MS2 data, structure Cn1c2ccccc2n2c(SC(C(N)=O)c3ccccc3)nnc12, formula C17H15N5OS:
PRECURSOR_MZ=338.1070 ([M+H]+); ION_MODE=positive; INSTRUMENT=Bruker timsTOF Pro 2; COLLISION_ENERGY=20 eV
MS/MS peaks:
106.066=21 "C7H8N+"
134.061=32 "C8H8NO+"
175.033=3
203.039=3 "C9H7N4S+"
204.047=59
234.103=2
293.086=58 "C16H13N4S+"
321.082=65 "C17H13N4OS+"
338.108=100 "C17H16N5OS+"
